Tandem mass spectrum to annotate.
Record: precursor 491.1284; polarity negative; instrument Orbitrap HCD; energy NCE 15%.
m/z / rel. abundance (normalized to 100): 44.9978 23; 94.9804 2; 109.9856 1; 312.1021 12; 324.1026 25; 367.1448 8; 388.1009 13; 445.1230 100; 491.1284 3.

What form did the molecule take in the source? [M+HCOO]-. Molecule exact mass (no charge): 446.1312. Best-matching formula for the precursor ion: C23H24FN2O7S-. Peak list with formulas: 445.1230 C22H22FN2O5S-; 367.1448 C21H20FN2O3-. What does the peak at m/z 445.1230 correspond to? C22H22FN2O5S-. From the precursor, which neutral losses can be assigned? CH2O2 (formic acid from the adduct) to 445.1230. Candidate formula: C22H23FN2O5S. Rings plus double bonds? 12. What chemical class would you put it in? Phenylpropanoids and polyketides > 2-arylbenzofuran flavonoids. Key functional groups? amide, alcohol, aniline nitrogen, sulfonamide, benzene ring, furan, aryl fluoride. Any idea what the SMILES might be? c1cc(F)ccc1-c1oc2cc(N(CCO)S(C)(=O)=O)c(C3CC3)cc2c1C(=O)NC. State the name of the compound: Nesbuvir.
